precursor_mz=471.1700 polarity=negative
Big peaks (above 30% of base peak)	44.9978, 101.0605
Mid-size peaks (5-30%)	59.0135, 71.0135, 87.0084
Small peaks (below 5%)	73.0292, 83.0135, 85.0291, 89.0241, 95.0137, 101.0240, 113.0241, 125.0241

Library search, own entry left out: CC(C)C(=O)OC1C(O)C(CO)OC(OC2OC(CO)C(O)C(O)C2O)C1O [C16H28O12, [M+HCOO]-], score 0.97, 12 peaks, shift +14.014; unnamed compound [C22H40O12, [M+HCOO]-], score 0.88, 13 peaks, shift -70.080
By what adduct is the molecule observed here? [M+HCOO]-
Which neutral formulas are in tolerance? C16H27N8O2PS (+0.6 ppm), C16H30F4O6S (+4.4 ppm), C17H30O12 (-4.5 ppm), C13H26F4N4O7 (-4.6 ppm); 85 CHNOPSFCl formulas within 5 ppm
Which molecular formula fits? C17H30O12
Exercise: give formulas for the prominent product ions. 113.0241 C5H5O3-; 101.0605 C5H9O2-; 101.0240 C4H5O3-; 87.0084 C3H3O3-; 85.0291 C4H5O2-; 71.0135 C3H3O2-; 59.0135 C2H3O2-; 44.9978 CHO2-
Functional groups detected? ester; alcohol; glycoside
2D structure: CCC(C)C(=O)OC1C(OC2OC(CO)C(O)C(O)C2O)OC(CO)C(O)C1O
Instrument: Orbitrap ID-X
CE: NCE 60
